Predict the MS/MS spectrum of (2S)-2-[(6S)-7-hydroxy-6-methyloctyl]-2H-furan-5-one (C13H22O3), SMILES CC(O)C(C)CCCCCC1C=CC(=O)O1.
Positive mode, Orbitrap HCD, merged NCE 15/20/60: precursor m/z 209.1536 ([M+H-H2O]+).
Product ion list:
[55.0541, 54] C4H7+;
[69.0698, 33] C5H9+;
[79.0540, 40] C6H7+;
[81.0698, 27] C6H9+;
[91.0540, 30] C7H7+;
[93.0698, 30] C7H9+;
[107.0855, 41] C8H11+;
[123.1169, 38] C9H15+;
[149.1326, 49] C11H17+;
[163.1483, 85] C12H19+;
[191.1433, 100] C13H19O+;
[209.1540, 43] C13H21O2+
